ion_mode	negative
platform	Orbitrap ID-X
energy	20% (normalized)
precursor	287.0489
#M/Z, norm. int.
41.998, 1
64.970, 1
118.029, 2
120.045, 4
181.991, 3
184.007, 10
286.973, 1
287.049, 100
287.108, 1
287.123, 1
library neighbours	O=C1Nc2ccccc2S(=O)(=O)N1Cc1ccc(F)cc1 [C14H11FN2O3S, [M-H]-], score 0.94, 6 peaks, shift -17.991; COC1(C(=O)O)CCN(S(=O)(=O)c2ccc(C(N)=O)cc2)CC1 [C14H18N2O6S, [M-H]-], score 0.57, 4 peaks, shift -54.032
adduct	[M-H]-
neutral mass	288.0569
formula	C14H12N2O3S
groups	sulfonamide, urea, benzene ring
smiles	O=C1Nc2ccccc2S(=O)(=O)N1Cc1ccccc1
name	2-benzyl-2H-1,2,4-benzothiadiazin-3(4H)-one 1,1-dioxide
